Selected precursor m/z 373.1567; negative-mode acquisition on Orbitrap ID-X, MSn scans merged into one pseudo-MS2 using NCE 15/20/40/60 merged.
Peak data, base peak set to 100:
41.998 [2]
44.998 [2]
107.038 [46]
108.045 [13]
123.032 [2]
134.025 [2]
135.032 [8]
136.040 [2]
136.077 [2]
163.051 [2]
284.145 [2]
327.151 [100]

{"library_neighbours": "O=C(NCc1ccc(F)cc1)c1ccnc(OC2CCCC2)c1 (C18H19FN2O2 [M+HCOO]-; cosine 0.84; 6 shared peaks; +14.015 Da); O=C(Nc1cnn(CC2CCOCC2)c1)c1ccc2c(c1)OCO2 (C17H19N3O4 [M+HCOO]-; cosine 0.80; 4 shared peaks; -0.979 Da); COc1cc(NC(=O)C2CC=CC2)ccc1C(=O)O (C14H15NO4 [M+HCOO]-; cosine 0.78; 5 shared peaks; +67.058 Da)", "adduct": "[M+HCOO]-", "formula": "C19H21FN2O2", "fragments": "327.151 C19H20FN2O2-, 108.045 C6H6NO-, 107.038 C6H5NO-", "neutral_losses": "CH2O2 (formic acid from the adduct) to 327.151", "rdbe": "10", "groups": "amide; benzene ring; pyridine; aryl fluoride", "smiles": "[nH]1cc(C(=O)N2CCCC(c3ccc(F)cc3)CC2)c(C)cc1=O"}
